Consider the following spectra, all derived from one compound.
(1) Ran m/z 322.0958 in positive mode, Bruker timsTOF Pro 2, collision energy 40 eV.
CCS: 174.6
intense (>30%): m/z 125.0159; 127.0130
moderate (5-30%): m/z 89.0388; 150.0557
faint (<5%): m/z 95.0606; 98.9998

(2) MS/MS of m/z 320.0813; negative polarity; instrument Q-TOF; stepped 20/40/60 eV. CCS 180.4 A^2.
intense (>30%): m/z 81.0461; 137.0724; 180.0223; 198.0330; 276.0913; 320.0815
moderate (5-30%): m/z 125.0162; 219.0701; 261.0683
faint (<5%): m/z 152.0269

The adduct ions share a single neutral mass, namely 321.0885 from 322.0958 as [M+H]+, 321.0886 from 320.0813 as [M-H]-.
Which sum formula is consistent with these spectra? C15H16ClN3O3. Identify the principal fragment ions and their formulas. from the [M-H]- precursor, 276.0913 C14H15ClN3O-, 198.0330 C9H9ClNO2-, 180.0223 C9H7ClNO-, 137.0724 C7H9N2O-, 81.0461 C4H5N2-. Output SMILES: Cc1cnn(CC(=O)N(CC(=O)O)Cc2ccc(Cl)cc2)c1.
